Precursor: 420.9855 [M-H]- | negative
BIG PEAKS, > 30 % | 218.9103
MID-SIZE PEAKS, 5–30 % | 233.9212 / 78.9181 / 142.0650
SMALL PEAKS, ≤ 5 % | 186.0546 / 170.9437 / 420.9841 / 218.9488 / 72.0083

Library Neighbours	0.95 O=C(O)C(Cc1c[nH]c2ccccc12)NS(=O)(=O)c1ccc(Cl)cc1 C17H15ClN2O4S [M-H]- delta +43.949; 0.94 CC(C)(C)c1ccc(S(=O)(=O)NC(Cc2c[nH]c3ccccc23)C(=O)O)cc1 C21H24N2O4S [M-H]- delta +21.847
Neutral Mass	421.9936
Formula	C17H15BrN2O4S
Fragments	218.9103 C6H4BrO2S-, 186.0546 C11H8NO2-, 142.0650 C10H8N-, 78.9181 Br-
Diagnostic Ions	78.9181 = bromide
Smiles	C(c1c[nH]c2ccccc12)C(NS(=O)(=O)c1ccc(Br)cc1)C(=O)O
Instrument	Orbitrap ID-X
Collision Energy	NCE 30
